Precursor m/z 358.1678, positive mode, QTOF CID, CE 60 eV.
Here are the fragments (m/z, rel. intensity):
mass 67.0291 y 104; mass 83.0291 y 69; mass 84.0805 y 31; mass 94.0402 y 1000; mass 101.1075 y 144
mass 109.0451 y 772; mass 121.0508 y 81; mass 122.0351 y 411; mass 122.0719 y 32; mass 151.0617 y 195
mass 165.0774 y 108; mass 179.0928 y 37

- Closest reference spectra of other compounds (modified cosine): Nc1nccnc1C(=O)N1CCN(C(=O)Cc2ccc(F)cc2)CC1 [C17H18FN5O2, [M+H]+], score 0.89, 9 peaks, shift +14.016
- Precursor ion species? [M+H]+
- MONOISOTOPIC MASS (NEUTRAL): 357.1601
- What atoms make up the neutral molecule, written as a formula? C18H20FN5O2
- SMILES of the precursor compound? c1(C(=O)N2CCCN(C(=O)Cc3cccc(F)c3)CC2)nccnc1N
